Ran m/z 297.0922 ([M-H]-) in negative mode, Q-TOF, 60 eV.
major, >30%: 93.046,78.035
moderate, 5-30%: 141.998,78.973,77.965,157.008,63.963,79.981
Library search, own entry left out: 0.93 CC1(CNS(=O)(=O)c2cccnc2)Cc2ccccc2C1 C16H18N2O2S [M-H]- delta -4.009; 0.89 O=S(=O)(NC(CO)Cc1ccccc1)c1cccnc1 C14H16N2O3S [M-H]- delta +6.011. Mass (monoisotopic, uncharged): 298.0987. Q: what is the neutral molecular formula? C13H18N2O4S. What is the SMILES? O=C(O)C1CCC(CNS(=O)(=O)c2cccnc2)CC1. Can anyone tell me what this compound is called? (1r,4r)-4-[(pyridine-3-sulfonamido)methyl]cyclohexane-1-carboxylic acid.
